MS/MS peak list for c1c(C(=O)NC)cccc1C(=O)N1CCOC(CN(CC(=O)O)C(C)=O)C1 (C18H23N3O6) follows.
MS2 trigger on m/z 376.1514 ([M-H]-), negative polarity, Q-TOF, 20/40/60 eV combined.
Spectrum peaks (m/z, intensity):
# m/z,相対強度 [%],帰属
72.0446,2,C3H6NO-
134.0610,30,C8H8NO-
178.0511,32,C9H8NO3-
221.0927,7,C11H13N2O3-
259.1087,11,C14H15N2O3-
332.1617,3,C17H22N3O4-
334.1407,24,C16H20N3O5-
376.1513,100,C18H22N3O6-
